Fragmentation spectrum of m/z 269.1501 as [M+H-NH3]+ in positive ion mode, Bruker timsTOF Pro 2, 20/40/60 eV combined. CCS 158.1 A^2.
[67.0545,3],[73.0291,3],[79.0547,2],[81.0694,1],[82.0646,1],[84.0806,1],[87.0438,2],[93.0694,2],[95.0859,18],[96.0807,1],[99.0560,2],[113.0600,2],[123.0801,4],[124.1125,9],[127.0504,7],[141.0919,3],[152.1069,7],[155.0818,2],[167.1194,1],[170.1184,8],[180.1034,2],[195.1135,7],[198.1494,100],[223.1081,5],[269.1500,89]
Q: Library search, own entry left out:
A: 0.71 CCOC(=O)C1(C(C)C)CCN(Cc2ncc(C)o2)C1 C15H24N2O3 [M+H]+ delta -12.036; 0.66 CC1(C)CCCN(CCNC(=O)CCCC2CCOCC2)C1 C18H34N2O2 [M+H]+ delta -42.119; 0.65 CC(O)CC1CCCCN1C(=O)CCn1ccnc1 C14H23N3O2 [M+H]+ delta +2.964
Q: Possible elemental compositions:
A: C13H23N3O4 (+1.8 ppm), C14H19N7 (-2.9 ppm), C8H24ClN7O2 (+4.8 ppm), C11H20FN7O (-6.9 ppm), C12H26F2NO2P (+8.6 ppm); 12 CHNOPSFCl formulas within 10 ppm
Q: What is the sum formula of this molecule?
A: C13H23N3O4
Q: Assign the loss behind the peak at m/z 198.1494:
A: C2HNO2
Q: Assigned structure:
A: CCOC(=O)C1CCC(C)N(CC(=O)NC(N)=O)C1C
